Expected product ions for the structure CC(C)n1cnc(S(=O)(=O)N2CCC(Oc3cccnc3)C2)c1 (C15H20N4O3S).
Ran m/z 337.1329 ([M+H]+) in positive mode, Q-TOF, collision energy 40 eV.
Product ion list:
#mz	INTENSITY
96.0454	100
99.0022	9
114.0381	12
114.9971	17
130.9919	40
136.0877	16
141.0488	17
157.0440	22
159.0594	10
173.0387	92
200.0498	79
242.0965	29
